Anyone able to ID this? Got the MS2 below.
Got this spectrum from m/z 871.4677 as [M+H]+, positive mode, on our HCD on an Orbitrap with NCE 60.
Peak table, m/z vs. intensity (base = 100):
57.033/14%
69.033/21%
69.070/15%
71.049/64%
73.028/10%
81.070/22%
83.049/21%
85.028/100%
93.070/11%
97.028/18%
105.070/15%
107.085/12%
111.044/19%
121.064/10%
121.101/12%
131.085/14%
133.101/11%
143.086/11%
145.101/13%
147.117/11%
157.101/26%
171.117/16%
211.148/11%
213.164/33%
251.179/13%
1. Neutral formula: C44H70O17
2. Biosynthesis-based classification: Terpenoids / Steroids
3. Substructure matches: alcohol, glycoside, steroid-type tetracycle
4. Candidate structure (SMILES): OC1C(C)OC(OC2C(OC3CCC4(C)C(=CCC5C4CCC4(C)C5CC5OC6(CCC(C)CO6)C(C)C54O)C3)OC(CO)C(OC3OC(CO)C(O)C3O)C2O)C(O)C1O
5. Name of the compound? PolyphyllinH
